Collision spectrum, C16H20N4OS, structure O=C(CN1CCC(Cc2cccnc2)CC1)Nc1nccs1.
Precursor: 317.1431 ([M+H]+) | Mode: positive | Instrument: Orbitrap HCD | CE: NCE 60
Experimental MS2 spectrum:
```
42.034 = 74 "C2H4N+"
44.049 = 167 "C2H6N+"
58.065 = 46 "C3H8N+"
70.065 = 844 "C4H8N+"
82.065 = 41 "C5H8N+"
92.049 = 379 "C6H6N+"
96.080 = 132 "C6H10N+"
97.088 = 69 "C6H11N+"
101.017 = 51 "C3H5N2S+"
117.057 = 66 "C8H7N+"
118.065 = 100 "C8H8N+"
130.065 = 52 "C9H8N+"
131.073 = 88 "C9H9N+"
144.081 = 67 "C10H10N+"
146.096 = 548 "C10H12N+"
189.139 = 1000 "C12H17N2+"
```
